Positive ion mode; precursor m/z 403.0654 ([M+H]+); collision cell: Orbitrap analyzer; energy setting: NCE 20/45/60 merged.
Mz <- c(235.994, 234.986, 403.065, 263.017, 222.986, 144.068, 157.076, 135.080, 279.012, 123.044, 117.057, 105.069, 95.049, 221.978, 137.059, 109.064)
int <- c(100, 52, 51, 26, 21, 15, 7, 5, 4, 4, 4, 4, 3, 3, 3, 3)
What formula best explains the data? C19H19BrN2O3
Annotated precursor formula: C19H20BrN2O3+
Write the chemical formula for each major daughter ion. 263.017 C12H12BrN2+; 235.994 C10H9BrN2+; 234.986 C10H8BrN2+
Candidate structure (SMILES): COc1ccc(OCC(O)Cn2cnc(-c3ccc(Br)cc3)c2)cc1
